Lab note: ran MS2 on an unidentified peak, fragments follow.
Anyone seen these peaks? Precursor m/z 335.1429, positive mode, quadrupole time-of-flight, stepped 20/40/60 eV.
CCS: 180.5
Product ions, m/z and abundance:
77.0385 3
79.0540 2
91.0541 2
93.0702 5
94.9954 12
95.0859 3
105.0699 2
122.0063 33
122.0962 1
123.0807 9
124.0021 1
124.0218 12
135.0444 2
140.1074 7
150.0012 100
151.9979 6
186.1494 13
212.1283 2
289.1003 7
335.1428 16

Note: [M+H]+ assumed; M = 335.1429 - 1.0073 = 334.1356 Da.
The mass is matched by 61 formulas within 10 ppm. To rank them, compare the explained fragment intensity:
C11H23N6O2PS +4.6 ppm, 97%
C17H22N2O3S +1.5 ppm, 96%
C11H21F3N2O6 +1.4 ppm, 54%
C14H23FN2O4S -1.9 ppm, 48%
Tied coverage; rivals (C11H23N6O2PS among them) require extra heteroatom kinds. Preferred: C17H22N2O3S, +1.5 ppm, RDBE 8.
Key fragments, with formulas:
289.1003 C15H17N2O2S+, loss of ethanol (C2H6O)
186.1494 C10H20NO2+, loss of C7H3NOS
150.0012 C7H4NOS+, loss of C10H19NO2
140.1074 C8H14NO+, loss of C9H9NO2S
124.0218 C6H6NS+, loss of C11H17NO3
123.0807 C8H11O+, loss of C9H12N2O2S
122.0063 C6H4NS+, loss of C11H19NO3
For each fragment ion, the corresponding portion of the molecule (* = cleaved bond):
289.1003 *C1CC(NC(=O)c2cc3sccc3[nH]2)C12CCOCC2
186.1494 *NC1CC(OCC)C12CCOCC2
150.0012 *C(=O)c1cc2sccc2[nH]1
140.1074 *NC1CC(*)C12CCOCC2
Assigned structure CCOC1CC(NC(=O)c2cc3sccc3[nH]2)C12CCOCC2; molecular formula C17H22N2O3S.
